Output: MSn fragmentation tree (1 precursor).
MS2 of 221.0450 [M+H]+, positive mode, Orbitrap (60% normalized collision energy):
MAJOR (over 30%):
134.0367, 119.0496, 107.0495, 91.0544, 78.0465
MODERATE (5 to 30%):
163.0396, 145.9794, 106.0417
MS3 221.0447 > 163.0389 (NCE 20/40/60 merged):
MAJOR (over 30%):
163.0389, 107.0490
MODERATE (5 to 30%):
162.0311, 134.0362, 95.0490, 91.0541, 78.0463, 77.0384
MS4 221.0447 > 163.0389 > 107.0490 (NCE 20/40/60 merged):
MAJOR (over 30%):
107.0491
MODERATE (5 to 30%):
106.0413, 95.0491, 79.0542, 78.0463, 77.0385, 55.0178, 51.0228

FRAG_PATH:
C11H9O5+ -(C2H2O2)-> C9H7O3+ -(C2O2)-> C7H7O+
- What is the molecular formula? C11H8O5
- SMILES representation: O=C(O)COc1ccc2ccc(=O)oc2c1
